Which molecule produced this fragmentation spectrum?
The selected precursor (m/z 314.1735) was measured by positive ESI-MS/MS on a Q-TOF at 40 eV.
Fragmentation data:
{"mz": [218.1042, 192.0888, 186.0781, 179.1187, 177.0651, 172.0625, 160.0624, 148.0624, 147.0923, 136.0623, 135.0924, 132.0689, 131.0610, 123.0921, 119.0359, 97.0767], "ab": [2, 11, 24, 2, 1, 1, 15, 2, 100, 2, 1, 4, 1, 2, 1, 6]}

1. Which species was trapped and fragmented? [M+H]+
2. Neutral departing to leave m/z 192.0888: C7H10N2
3. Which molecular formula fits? C15H19N7O
4. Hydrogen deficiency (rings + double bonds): 10
5. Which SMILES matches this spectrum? COC1CC(c2nc(C)c(C)[nH]2)N(c2ncnc3nc[nH]c23)C1
